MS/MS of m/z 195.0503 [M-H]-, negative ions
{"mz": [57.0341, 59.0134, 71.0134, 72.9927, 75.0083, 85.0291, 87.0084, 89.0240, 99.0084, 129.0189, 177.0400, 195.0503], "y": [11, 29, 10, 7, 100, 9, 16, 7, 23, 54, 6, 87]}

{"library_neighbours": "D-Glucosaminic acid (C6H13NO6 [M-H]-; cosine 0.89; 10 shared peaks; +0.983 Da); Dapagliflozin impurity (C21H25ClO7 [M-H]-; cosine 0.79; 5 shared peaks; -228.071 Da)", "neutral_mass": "196.0583", "candidate_formulas": "C5H7F3N4O (+1.9 ppm), C7H13FO3S (+3.2 ppm), C6H12O7 (-3.7 ppm); 4 CHNOPSFCl formulas within 5 ppm", "formula": "C6H12O7", "precursor_ion": "C6H11O7-", "fragments": "129.0189 C5H5O4-; 75.0083 C2H3O3-; 59.0134 C2H3O2-", "class": "Organooxygen compounds / Carbohydrates and carbohydrate conjugates", "name": "gluconic acid", "smiles": "O=C(O)C(O)C(O)C(O)C(O)CO", "reported_from": "Escherichia coli, Arabidopsis thaliana and 6 more", "instrument": "Orbitrap ID-X", "collision_energy": "merged NCE 20/30/60"}
